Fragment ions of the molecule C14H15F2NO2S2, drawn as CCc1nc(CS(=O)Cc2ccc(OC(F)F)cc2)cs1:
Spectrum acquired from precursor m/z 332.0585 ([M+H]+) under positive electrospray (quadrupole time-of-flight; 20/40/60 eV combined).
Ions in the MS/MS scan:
small (<5%): [77.039, 112.022 [C5H6NS+], 70.995, 189.019 [C8H7F2OS+]]
medium (5-30%): [126.037 [C6H8NS+], 332.059 [C14H16F2NO2S2+], 175.012 [C6H9NOS2+]]
large (>30%): [157.047 [C8H7F2O+], 107.050 [C7H7O+], 127.045 [C6H9NS+]]
